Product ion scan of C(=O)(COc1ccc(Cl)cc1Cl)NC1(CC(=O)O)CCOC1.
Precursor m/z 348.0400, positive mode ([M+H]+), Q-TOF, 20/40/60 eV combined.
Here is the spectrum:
[83.0500,0.32]; [111.0000,0.15]; [111.0445,0.42]; [127.0631,0.13]; [129.0552,1.00]; [144.9614,0.14]; [174.9719,0.42]; [187.0849,0.12]; [219.9934,0.34]; [288.0196,0.42]; [330.0305,0.53]; [348.0408,0.76]
